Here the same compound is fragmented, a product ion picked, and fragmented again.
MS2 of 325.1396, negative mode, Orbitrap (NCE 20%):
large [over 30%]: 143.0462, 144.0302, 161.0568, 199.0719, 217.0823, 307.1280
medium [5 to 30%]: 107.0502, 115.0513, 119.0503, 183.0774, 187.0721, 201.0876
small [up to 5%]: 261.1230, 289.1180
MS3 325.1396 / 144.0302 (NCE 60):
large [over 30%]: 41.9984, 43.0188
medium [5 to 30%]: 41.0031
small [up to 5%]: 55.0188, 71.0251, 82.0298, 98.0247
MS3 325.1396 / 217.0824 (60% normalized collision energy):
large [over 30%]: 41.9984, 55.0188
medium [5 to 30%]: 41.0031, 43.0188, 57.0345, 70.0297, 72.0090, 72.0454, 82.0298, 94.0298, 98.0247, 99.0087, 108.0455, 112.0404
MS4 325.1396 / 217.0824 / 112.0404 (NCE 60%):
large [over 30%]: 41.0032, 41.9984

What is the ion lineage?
C15H21N2O6-, minus C10H15NO2 gives C5H6NO4-
C15H21N2O6-, minus C7H8O gives C8H13N2O5-, minus C3H7NO3 gives C5H6NO2-
Question: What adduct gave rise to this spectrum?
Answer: [M-H]-
Question: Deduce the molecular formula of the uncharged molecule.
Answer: C15H22N2O6
Question: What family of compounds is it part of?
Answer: Amino acids, peptides, and analogues
Question: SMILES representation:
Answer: O=C(NC(C)C(O)C12CC1CC=CC2=O)C(N)CC(O)C(=O)O
